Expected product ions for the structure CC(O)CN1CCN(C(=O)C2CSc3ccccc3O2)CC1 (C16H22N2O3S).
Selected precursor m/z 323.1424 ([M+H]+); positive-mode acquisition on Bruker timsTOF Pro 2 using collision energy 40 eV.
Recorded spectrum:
82.066; 5 = C5H8N+
84.081; 5 = C5H10N+
96.081; 4 = C6H10N+
98.061; 13 = C5H8NO+
107.050; 4 = C7H7O+
118.042; 4 = C8H6O+
123.027; 28 = C7H7S+
124.077; 35 = C7H10NO+
125.108; 11 = C7H13N2+
127.124; 19 = C7H15N2+
138.092; 23 = C8H12NO+
145.134; 16 = C7H17N2O+
151.022; 100 = C8H7OS+
156.103; 75 = C8H14NO2+
181.134; 39 = C10H17N2O+
199.145; 50 = C10H19N2O2+
